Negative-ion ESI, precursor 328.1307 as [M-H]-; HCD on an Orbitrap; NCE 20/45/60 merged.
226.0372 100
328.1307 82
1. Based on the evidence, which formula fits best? C18H15N7
